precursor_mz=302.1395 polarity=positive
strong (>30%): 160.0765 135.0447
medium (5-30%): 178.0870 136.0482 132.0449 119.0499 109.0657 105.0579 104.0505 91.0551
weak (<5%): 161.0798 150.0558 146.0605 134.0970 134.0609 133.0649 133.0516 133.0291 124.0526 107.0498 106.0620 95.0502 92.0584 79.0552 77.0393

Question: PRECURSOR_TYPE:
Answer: [M+H]+
Question: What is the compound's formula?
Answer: C17H19NO4
Question: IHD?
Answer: 9
Question: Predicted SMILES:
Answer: c1(CN2CCOCC2c2ccc(C)o2)ccccc1C(=O)O
Question: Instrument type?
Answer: Bruker timsTOF Pro 2
Question: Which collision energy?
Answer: 40 eV
Question: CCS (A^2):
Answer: 164.6
